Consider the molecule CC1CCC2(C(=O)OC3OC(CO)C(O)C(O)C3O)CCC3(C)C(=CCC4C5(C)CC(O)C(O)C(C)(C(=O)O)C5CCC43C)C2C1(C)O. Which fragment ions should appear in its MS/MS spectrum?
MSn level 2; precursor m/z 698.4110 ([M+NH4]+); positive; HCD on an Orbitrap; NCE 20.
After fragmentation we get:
No.          Mass         RA (%)       Annotation
---------------------------------------------------
1            180.0868     7
2            187.1480     7            C14H19+
3            201.1638     6            C15H21+
4            237.1490     6            C14H21O3+
5            247.1702     6            C16H23O2+
6            249.1485     13           C15H21O3+
7            259.1690     15           C17H23O2+
8            391.2996     13           C28H39O+
9            393.3166     6            C28H41O+
10           409.3111     9            C28H41O2+
11           419.2954     16           C29H39O2+
12           437.3050     49           C29H41O3+
13           455.3157     100          C29H43O4+
14           465.3014     6            C30H41O4+
15           473.3263     46           C29H45O5+
16           483.3110     20           C30H43O5+
17           501.3209     33           C30H45O6+
18           519.3309     9            C30H47O7+
